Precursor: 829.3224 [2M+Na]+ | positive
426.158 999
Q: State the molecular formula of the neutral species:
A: C19H25N5O3S
Q: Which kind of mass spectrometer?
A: Bruker timsTOF Pro 2
Q: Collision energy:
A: 40 eV
Q: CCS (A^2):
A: 290.8
